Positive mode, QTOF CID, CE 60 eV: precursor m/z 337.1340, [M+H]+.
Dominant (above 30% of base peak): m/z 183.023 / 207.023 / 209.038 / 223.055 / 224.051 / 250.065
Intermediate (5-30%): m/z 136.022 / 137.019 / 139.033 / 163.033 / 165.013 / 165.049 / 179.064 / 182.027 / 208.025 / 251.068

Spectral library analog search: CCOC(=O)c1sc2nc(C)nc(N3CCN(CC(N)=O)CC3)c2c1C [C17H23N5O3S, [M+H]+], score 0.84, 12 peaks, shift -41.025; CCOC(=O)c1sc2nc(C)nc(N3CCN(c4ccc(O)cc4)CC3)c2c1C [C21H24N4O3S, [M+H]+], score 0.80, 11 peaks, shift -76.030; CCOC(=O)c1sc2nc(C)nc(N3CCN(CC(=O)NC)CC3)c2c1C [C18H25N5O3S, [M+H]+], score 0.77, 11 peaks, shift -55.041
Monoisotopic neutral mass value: 336.1256
Deduce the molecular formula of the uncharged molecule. C15H20N4O3S
Elucidated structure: c1(C)c(C(=O)OCC)sc2nc(C)nc(NC(C)CC(N)=O)c12
